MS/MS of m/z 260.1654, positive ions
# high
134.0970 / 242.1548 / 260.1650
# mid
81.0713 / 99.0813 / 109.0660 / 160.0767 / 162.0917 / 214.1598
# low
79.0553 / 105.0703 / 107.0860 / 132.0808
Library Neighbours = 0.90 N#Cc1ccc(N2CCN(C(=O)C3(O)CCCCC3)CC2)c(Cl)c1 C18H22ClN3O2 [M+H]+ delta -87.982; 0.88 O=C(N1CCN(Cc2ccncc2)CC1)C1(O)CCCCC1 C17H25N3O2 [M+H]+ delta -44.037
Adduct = [M+H-H2O]+
Formula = C16H23NO3
Precursor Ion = C16H22NO2+
Groups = amide, alcohol, benzene ring
Smiles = Cc1cc(C)c(NC(=O)C2(O)CCCCC2)cc1CO
Instrument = Bruker timsTOF Pro 2
Collision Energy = 20 eV
Ccs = 169.3
